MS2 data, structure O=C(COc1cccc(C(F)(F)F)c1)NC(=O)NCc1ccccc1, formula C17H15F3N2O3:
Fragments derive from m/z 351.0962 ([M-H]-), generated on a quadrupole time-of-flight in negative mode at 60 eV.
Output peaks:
161.0222:100 160.0378:67 121.0093:17 141.0154:11 120.0254:6 73.0094:4 131.0616:4
